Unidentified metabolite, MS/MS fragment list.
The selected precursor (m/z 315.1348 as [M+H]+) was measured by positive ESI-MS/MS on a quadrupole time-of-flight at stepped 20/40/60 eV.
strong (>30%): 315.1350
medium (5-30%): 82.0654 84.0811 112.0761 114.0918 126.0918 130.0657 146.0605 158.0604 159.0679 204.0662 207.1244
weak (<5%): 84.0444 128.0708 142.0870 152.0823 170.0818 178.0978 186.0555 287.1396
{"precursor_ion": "C17H19N2O4+", "formula": "C17H18N2O4", "rdbe": "10", "groups": "carboxylic acid, amide, benzene ring, pyridine, piperidine", "name": "1-[2-(4-oxo-1,4-dihydroquinolin-1-yl)acetyl]piperidine-2-carboxylic acid", "smiles": "O=C(O)C1CCCCN1C(=O)Cn1ccc(=O)c2ccccc21"}
